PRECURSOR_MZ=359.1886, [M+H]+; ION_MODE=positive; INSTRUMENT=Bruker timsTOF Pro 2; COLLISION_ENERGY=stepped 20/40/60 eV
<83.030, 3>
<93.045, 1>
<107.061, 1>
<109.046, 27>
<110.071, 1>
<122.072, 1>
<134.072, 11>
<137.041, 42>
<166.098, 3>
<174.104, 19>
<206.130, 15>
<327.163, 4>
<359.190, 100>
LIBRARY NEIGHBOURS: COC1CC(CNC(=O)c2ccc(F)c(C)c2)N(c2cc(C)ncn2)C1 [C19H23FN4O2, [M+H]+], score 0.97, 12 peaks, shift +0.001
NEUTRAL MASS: 358.1805
FORMULA: C19H23FN4O2
FRAGMENTS: 327.163 C18H20FN4O+; 137.041 C8H6FO+; 109.046 C7H6F+
SMILES: COC1CC(CNC(=O)c2cc(F)ccc2C)N(c2cc(C)ncn2)C1
NAME: 5-fluoro-N-{[(2S,4S)-4-methoxy-1-(6-methylpyrimidin-4-yl)pyrrolidin-2-yl]methyl}-2-methylbenzamide
